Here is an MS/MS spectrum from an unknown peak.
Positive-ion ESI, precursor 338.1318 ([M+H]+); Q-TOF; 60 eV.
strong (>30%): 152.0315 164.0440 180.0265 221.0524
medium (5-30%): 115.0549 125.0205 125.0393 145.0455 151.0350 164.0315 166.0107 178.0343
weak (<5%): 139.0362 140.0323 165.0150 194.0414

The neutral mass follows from [M+H]+ as 338.1318 - 1.0073 = 337.1245 Da.
formula_candidates=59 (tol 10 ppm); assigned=C16H17F2N3O3; error=+2.2 ppm; rdbe=9
Main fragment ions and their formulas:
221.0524 C11H7F2N2O+, loss of C5H11NO2
178.0343 C9H4F2N2+, loss of C7H14NO3
164.0315 C9H4F2N+, loss of C7H14N2O3
Substructure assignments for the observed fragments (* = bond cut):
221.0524 *C(=O)c1cn(C)nc1-c1ccc(F)cc1F
178.0343 *c1cn(*)nc1-c1ccc(F)cc1F
What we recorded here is methyl 4-{[3-(2,4-difluorophenyl)-1-methyl-1H-pyrazol-4-yl]formamido}butanoate, with formula C16H17F2N3O3 and SMILES COC(=O)CCCNC(=O)c1cn(C)nc1-c1ccc(F)cc1F.
